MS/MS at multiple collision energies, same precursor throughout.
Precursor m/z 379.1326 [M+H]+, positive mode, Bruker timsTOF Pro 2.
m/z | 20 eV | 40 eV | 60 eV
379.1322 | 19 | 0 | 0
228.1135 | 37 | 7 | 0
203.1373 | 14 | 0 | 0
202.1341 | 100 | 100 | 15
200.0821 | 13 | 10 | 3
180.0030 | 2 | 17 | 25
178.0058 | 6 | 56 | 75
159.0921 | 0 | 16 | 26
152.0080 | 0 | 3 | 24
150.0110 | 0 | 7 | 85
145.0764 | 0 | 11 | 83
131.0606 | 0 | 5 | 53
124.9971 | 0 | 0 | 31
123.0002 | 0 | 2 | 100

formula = C21H19ClN4O
smiles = c1(C#N)ccccc1N1CCCN(C(=O)c2cc3cc(Cl)ccc3[nH]2)CC1
name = 2-[4-(5-chloro-1H-indole-2-carbonyl)-1,4-diazepan-1-yl]benzonitrile
